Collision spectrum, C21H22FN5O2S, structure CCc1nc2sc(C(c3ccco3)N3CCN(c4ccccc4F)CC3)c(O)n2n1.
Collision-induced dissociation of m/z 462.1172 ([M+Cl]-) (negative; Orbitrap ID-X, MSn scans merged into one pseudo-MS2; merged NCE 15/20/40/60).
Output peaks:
MID-SIZE PEAKS (5-30%):
57.976 / 96.057 / 426.141
BIG PEAKS (above 30% of base peak):
128.029
